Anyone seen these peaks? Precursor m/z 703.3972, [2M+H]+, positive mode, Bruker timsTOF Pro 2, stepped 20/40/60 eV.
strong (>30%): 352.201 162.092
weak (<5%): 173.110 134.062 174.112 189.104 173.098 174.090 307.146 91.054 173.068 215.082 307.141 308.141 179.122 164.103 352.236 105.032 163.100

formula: C21H25N3O2
fragments: 352.201 C21H26N3O2+, 162.092 C10H12NO+
smiles: C1(c2ccccc2)NC(=O)CCC1NC(=O)c1ccc(CN(C)C)cc1
